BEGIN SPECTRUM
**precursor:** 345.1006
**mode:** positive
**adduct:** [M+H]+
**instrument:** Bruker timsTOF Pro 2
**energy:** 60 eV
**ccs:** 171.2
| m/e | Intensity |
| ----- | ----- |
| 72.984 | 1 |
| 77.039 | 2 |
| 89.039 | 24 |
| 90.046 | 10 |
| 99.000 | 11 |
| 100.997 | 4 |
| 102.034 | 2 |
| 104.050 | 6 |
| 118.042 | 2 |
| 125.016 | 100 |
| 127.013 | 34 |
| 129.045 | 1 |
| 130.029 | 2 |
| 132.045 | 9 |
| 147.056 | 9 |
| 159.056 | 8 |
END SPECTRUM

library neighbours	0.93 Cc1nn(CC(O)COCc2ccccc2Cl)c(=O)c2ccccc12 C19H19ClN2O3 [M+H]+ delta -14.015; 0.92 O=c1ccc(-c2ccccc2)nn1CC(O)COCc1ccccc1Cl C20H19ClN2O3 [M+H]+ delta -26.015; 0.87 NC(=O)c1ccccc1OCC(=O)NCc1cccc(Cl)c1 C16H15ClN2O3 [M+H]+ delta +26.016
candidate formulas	C18H17ClN2O3 (+1.6 ppm), C8H18ClFN8O2S (-3.7 ppm), C13H17FN4O4S (-6.2 ppm), C9H18F2N6O2S2 (+9.4 ppm); 92 CHNOPSFCl formulas within 10 ppm
formula	C18H17ClN2O3
name	2-{3-[(2-chlorophenyl)methoxy]-2-hydroxypropyl}-1,2-dihydrophthalazin-1-one
smiles	Clc1ccccc1COCC(O)Cn1ncc2ccccc2c1=O
